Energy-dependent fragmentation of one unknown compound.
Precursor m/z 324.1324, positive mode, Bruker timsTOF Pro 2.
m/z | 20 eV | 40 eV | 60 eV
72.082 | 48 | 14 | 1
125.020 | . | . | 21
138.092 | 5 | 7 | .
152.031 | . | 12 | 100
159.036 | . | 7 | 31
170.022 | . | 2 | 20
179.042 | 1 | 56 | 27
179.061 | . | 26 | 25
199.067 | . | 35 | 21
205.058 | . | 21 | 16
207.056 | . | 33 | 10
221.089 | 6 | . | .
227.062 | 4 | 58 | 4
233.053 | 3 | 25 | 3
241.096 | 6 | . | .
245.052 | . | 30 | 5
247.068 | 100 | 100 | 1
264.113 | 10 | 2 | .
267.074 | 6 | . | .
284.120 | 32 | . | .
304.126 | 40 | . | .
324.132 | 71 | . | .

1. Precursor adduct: [M+H]+
2. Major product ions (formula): 304.126 C16H16F2N3O+; 284.120 C16H15FN3O+; 247.068 C13H9F2N2O+; 245.052 C13H7F2N2O+; 233.053 C12H7F2N2O+; 227.062 C13H8FN2O+; 207.056 C13H7N2O+; 199.067 C12H8FN2+
3. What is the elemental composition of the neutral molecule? C16H16F3N3O
4. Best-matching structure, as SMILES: N#Cc1cc(NCC2CC(=O)N(C3CC3)C2)ccc1C(F)(F)F
